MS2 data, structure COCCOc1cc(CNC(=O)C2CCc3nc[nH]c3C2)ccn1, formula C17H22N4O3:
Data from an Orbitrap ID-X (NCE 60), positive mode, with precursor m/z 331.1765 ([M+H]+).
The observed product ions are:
59.049 255
80.049 43
94.065 168
104.049 121
108.044 95
119.060 32
121.076 999
125.071 206
149.071 382
179.118 47
205.097 39
273.135 30
